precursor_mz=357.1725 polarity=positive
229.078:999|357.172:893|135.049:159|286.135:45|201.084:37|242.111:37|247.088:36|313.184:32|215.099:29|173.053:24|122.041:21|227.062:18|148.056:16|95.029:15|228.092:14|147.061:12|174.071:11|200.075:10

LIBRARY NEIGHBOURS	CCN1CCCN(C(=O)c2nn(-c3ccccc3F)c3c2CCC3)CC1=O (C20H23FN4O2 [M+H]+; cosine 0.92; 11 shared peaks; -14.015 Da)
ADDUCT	[M+H]+
FORMULA	C19H21FN4O2
SMILES	CN1CCCN(C(=O)c2nn(-c3ccccc3F)c3c2CCC3)CC1=O
INSTRUMENT	Bruker timsTOF Pro 2
COLLISION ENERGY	stepped 20/40/60 eV
CCS	181.7
